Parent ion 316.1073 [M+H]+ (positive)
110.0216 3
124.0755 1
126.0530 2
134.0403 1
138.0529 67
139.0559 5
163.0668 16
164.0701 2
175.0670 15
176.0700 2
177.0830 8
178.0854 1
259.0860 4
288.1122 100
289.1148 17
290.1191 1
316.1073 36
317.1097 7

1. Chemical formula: C14H13F4N3O
2. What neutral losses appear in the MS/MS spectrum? CO (carbon monoxide) to 288.1122
3. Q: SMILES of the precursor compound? N#Cc1ccc(F)cc1CN1CCN(CC(F)(F)F)C(=O)C1
4. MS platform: Bruker timsTOF Pro 2
5. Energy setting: 20 eV
6. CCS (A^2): 165.3
